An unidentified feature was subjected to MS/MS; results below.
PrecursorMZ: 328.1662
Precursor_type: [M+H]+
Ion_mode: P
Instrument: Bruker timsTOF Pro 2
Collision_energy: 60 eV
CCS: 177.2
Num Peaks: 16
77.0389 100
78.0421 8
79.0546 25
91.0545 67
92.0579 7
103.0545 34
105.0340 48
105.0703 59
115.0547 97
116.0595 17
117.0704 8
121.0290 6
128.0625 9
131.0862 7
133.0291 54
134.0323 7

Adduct [M+H]+ -> M = 328.1662 - 1.0073 = 327.1589 Da
36 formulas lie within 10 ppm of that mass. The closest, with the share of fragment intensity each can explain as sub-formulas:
C15H22FN3O4 -1.6 ppm, 93%
C18H21N3O3 +1.9 ppm, 93%
C16H26NO4P -3.1 ppm, 93%
Fragment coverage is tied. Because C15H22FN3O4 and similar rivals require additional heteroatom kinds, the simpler C18H21N3O3 is chosen (+1.9 ppm; RDBE 10).
The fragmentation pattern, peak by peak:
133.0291 C8H5O2+, loss of C10H17N3O
115.0547 C9H7+, loss of C9H15N3O3
105.0703 C8H9+, loss of C10H13N3O3
105.0340 C7H5O+, loss of C11H17N3O2; benzoyl
103.0545 C8H7+, loss of C10H15N3O3
91.0545 C7H7+, loss of C11H15N3O3
77.0389 C6H5+, loss of C12H17N3O3; phenyl
So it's Cc1cnn(C2C(O)CC2NC(=O)c2ccccc2OC2CC2)c1, which fits C18H21N3O3.
